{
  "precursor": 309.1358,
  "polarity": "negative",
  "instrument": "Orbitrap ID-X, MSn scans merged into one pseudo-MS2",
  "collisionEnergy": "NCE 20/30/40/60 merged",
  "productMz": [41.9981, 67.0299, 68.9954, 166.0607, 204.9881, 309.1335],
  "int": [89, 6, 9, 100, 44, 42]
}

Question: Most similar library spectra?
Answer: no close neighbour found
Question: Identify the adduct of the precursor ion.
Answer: [M-H]-
Question: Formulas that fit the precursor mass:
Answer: C8H20FN8O2P (0.0 ppm), C17H18N4O2 (+0.3 ppm), C12H21F3N4S (-2.7 ppm), C11H24Cl2N6 (-2.8 ppm), C12H18F4N4O (+4.5 ppm); 16 CHNOPSFCl formulas within 5 ppm
Question: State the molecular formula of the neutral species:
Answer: C17H18N4O2
Question: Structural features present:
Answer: amide; benzene ring; indole; pyrazole
Question: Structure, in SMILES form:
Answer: Cc1cc2cc(CNC(=O)c3cnn4c3OCCC4)ccc2[nH]1
